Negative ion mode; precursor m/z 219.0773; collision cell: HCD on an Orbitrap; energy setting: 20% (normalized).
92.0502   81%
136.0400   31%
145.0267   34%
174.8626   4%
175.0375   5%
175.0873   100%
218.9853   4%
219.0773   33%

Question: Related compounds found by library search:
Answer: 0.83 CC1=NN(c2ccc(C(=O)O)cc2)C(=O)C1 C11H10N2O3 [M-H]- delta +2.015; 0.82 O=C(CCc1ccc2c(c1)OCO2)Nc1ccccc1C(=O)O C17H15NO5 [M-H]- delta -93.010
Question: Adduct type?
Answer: [M-H]-
Question: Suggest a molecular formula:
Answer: C11H12N2O3
Question: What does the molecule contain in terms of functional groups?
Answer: carboxylic acid, urea, benzene ring
Question: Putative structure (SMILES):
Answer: O=C(Nc1ccc(C(=O)O)cc1)NC1CC1
